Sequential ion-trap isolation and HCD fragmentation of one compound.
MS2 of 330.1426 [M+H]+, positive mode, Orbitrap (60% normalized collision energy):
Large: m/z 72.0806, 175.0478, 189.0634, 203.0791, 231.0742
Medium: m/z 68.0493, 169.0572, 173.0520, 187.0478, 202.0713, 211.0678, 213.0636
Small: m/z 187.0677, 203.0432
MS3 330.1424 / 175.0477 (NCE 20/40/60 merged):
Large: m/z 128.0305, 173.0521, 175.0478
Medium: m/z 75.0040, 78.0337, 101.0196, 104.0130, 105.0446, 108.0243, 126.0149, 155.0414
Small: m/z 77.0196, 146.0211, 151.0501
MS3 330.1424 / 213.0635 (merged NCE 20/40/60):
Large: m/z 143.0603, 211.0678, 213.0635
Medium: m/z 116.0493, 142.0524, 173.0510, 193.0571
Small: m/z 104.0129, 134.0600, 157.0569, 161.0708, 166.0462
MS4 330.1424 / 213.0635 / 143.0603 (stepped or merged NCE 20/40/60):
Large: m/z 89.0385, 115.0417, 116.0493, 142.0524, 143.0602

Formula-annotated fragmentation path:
C15H19F3N3O2+, minus C8H13NO2 gives C7H6F3N2+
C15H19F3N3O2+, minus C5H11NO2 gives C10H8F3N2+, minus CHF3 gives C9H7N2+
{"formula": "C15H18F3N3O2", "smiles": "C1CCN(C(=O)C2CN(c3cccc(C(F)(F)F)n3)CCO2)C1"}
